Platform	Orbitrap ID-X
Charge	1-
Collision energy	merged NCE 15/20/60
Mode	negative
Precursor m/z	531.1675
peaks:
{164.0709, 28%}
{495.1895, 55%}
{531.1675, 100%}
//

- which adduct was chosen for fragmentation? [M+Cl]-
- Write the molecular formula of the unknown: C25H29ClN6O3
- Which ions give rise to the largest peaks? 495.1895 C25H28ClN6O3-
- Structure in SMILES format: CCC(=O)Nc1cccc(Oc2nc(Nc3ccc(N4CCN(C)CC4)cc3OC)ncc2Cl)c1
